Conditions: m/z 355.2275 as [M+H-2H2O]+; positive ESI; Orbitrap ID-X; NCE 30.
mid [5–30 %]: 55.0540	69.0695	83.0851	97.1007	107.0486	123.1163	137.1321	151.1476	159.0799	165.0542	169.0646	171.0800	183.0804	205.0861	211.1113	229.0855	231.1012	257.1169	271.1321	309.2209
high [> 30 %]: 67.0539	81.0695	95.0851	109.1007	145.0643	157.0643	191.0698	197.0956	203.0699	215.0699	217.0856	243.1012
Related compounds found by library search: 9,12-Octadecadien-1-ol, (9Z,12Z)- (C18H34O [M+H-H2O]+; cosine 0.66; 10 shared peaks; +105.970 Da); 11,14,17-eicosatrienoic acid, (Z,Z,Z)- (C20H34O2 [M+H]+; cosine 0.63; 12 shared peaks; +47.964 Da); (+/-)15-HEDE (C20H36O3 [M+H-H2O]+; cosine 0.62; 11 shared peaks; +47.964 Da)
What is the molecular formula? C23H34O5
Which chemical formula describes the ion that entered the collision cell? C23H31O3+
Annotation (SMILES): CCCCCC(O)CCC1C(O)CC2Cc3c(cccc3OCC(=O)O)CC21
Exam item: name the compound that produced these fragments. Treprostinil
